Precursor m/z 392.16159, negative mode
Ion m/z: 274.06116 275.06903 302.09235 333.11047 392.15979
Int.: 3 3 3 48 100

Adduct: [M-H]-
Neutral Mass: 393.1689
Candidate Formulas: C22H23N3O4 (0.0 ppm), C10H26F3N9S2 (-4.1 ppm), C22H26ClF2NO (+4.5 ppm); 48 CHNOPSFCl formulas within 5 ppm
Formula: C22H23N3O4
Rdbe: 13
Groups: methoxy; aniline nitrogen; benzene ring; pyrimidine; alkyne
Smiles: C#Cc1cccc(Nc2ncnc3cc(OCCOC)c(OCCOC)cc23)c1
Name: Erlotinib
Instrument: Orbitrap ID-X
Collision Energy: NCE 20
